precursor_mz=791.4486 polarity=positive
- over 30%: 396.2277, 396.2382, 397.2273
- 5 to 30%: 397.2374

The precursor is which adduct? [2M+H]+. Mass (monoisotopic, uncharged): 395.2209. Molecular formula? C23H29N3O3. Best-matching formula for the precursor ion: C46H59N6O6+. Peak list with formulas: 396.2277 C23H30N3O3+. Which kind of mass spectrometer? Bruker timsTOF Pro 2. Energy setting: 20 eV. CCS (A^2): 286.1.
